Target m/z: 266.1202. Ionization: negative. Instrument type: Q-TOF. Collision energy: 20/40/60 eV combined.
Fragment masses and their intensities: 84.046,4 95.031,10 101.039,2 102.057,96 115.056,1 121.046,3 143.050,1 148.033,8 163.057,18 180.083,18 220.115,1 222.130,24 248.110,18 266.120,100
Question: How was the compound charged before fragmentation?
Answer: [M-H]-
Question: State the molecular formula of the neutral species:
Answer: C14H18FNO3
Question: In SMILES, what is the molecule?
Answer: c1(C(C)CC(=O)NCCCC(=O)O)ccc(F)cc1
